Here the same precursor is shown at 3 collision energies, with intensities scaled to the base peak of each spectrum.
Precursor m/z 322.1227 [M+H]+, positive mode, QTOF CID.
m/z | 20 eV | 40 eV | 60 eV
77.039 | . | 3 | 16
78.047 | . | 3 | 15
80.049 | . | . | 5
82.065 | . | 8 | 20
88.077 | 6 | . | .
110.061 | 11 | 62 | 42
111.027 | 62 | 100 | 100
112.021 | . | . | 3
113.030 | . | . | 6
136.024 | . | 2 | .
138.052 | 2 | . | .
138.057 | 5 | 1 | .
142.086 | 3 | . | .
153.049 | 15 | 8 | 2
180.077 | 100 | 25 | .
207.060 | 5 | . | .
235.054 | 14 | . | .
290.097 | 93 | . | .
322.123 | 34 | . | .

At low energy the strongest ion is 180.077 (C8H10N3O2+), but at high energy 111.027 (C6H7S+) outgrows it.
Question: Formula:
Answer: C15H19N3O3S
Question: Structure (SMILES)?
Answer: C(CN1CC(c2nc(Cc3ccc(C)s3)no2)CC1=O)OC
